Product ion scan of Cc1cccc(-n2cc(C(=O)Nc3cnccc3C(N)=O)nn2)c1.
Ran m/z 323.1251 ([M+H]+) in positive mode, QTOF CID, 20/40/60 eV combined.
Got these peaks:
strong (>30%): 78.0341 120.0560 148.0509 176.0711 178.0615 295.1198
medium (5-30%): 105.0450 121.0399 160.0510 250.0976 252.1133 323.1248
